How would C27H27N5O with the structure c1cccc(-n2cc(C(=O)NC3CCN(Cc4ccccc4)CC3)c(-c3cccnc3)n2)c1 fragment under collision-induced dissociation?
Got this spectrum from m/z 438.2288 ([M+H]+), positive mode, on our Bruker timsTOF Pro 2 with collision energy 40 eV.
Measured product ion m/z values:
abundant (above 30% of base peak)	91.054 [C7H7+] / 248.083 [C15H10N3O+]
less abundant (5-30%)	174.128 [C12H16N+] / 438.229 [C27H28N5O+]
low abundance (below 5%)	172.113 [C12H14N+] / 265.108 [C15H13N4O+] / 312.150 / 331.156 [C20H19N4O+]
